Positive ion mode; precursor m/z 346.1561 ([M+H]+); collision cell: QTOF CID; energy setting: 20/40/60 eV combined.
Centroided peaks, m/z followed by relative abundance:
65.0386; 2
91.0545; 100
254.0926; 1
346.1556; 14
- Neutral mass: 345.1477
- What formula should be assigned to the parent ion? C21H20N3O2+
- Determine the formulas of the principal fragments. 91.0545 C7H7+
- m/z 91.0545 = C7H7+
- Assign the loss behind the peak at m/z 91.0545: C14H13N3O2
- Any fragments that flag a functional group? 91.0545 = benzyl/tropylium
- Top-ranked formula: C21H19N3O2
- double_bond_equivalents: 14
- Groups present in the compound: imide, tertiary amine, nitrile, benzene ring, pyrrolidine
- Report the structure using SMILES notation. N#Cc1cccc(CN2C(=O)C3CN(Cc4ccccc4)CC3C2=O)c1
